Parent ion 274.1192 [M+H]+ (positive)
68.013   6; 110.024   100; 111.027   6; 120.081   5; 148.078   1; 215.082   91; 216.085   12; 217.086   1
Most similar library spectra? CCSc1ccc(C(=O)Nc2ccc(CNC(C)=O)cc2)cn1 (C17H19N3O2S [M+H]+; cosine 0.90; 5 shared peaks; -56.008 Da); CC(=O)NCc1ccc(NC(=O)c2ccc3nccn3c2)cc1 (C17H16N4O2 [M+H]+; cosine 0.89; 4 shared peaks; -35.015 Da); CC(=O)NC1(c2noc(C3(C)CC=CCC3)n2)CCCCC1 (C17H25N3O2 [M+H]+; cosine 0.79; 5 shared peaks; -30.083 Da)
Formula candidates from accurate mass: C14H15N3O3 (+2.1 ppm), C11H19ClF3NO (+4.4 ppm), C8H17F2N3O5 (-6.2 ppm), C9H21FNO5P (-8.1 ppm); 24 CHNOPSFCl formulas within 10 ppm
Q: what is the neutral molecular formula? C14H15N3O3
Elemental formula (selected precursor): C14H16N3O3+
Which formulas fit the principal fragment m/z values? 215.082 C12H11N2O2+; 120.081 C8H10N+; 110.024 C5H4NO2+; 68.013 C3H2NO+
Substructures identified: amide; benzene ring
In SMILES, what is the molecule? C(NC(=O)c1ncoc1C)(C(=O)NC)c1ccccc1
Which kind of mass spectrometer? Bruker timsTOF Pro 2
Energy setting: stepped 20/40/60 eV
Collision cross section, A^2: 159.7
